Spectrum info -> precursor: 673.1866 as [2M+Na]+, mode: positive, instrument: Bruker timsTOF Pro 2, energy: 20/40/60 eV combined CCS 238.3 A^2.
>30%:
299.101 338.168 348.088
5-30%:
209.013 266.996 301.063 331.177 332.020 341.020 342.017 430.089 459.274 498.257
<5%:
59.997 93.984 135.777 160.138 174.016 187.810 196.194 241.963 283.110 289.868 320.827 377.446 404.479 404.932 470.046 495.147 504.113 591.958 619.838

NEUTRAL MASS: 325.0984
FORMULA: C15H19NO5S
SMILES: Cc1ccc(NC(=O)CS(=O)(=O)C2CCCC2)cc1C(=O)O
